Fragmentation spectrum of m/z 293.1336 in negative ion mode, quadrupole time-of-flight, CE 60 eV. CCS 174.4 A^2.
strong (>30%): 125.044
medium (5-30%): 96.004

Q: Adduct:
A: [M-H]-
Q: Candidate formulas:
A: C12H23FN2O3S (-1.6 ppm), C15H22N2O2S (+2.3 ppm), C13H27O3PS (-3.3 ppm), C13H24FO4P (+4.3 ppm); 24 CHNOPSFCl formulas within 10 ppm
Q: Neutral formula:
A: C15H22N2O2S
Q: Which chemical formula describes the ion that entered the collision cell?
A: C15H21N2O2S-
Q: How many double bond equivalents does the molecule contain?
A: 6
Q: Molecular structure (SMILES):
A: O=C(NCC(CO)C1CC1)c1scnc1C1CCCC1
